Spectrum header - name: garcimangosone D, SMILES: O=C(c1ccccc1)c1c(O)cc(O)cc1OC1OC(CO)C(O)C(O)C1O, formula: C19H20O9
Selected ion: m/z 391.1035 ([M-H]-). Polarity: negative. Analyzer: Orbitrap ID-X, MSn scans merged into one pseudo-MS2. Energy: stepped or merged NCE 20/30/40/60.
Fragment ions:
(229.0496,100) [C13H9O4-] / (65.0032,29) [C4HO-] / (151.0036,25) [C7H3O4-] / (145.0295,20) / (107.0138,17) [C6H3O2-] / (83.0138,9) [C4H3O2-] / (41.0031,9) [C2HO-] / (63.0239,8) [C5H3-] / (185.0605,7) [C12H9O2-] / (143.0502,6) / (119.0503,5) / (161.0608,3) / (391.1010,3) / (101.0397,3)
